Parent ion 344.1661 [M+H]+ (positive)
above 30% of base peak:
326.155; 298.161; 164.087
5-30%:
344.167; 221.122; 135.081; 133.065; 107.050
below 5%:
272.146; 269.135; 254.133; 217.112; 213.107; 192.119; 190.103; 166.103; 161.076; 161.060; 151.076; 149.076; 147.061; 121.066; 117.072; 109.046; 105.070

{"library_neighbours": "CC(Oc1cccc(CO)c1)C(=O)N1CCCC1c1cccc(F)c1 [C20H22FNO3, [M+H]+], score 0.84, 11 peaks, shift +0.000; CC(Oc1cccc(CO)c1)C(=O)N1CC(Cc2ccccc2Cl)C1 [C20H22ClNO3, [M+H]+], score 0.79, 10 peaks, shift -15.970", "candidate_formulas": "C20H22FNO3 (+1.3 ppm), C11H27FN5O2PS (-5.5 ppm), C18H19F2N5 (-5.9 ppm), C13H27FNO6P (+8.2 ppm), C15H20F3N5O (-9.2 ppm); 48 CHNOPSFCl formulas within 10 ppm", "formula": "C20H22FNO3", "neutral_losses": "H2O (water) to 326.155", "smiles": "CC(Oc1cccc(CO)c1)C(=O)N1CC(Cc2ccccc2F)C1", "instrument": "Bruker timsTOF Pro 2", "collision_energy": "20 eV", "ccs": "182.5"}
